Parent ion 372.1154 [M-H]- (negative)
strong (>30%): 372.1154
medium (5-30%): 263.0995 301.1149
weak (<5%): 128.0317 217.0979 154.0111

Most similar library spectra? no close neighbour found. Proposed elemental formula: C19H17F2N3O3. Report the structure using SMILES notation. C#CCNC(=O)C(=O)c1c(C)c(C(=O)Nc2ccc(F)c(F)c2)n(C)c1C. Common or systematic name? GLP-26. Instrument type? Orbitrap ID-X. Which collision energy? NCE 20%.
